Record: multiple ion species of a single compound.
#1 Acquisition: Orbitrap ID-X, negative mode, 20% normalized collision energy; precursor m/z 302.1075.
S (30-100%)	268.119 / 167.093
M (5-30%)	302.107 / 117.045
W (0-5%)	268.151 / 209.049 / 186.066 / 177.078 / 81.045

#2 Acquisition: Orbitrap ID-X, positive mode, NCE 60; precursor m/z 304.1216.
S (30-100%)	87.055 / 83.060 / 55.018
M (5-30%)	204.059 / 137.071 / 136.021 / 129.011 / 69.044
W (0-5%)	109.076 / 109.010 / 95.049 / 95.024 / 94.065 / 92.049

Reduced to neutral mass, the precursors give 303.1148 from 302.1075 as [M-H]-; 303.1143 from 304.1216 as [M+H]+.
{"formula": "C14H17N5OS", "fragments": "from the [M+H]+ precursor, 204.059 C10H10N3S+; 136.021 C7H6NS+; 87.055 C3H7N2O+; 83.060 C4H7N2+; 55.018 C3H3O+", "name": "2-[3-(4-methyl-1H-pyrazol-1-yl)propanoyl]-N-phenylhydrazinecarbothioamide", "smiles": "Cc1cnn(CCC(=O)NNC(=S)Nc2ccccc2)c1"}
